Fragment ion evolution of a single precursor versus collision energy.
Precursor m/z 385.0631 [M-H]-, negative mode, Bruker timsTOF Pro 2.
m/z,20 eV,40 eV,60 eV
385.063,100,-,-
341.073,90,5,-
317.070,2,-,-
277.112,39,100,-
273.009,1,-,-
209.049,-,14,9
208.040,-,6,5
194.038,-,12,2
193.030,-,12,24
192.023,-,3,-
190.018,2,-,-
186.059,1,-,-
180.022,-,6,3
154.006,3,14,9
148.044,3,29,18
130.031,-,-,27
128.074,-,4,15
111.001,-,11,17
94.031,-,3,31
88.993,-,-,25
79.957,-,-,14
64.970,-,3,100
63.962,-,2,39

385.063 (C16H18ClN2O5S-) dominates at low energy and 64.970 (HO2S-) at high energy.
FRAGMENTS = 341.073 C15H18ClN2O3S-; 194.038 C10H9ClNO-; 154.006 C7H5ClNO-; 148.044 C5H10NO2S-; 130.031 C8H4NO-; 111.001 C6H4Cl-; 94.031 C5H4NO-; 79.957 O3S-
FORMULA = C16H19ClN2O5S
NAME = 1-{[1-(3-chlorobenzoyl)azetidin-3-yl]sulfonyl}piperidine-3-carboxylic acid
SMILES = O=C(O)C1CCCN(S(=O)(=O)C2CN(C(=O)c3cccc(Cl)c3)C2)C1
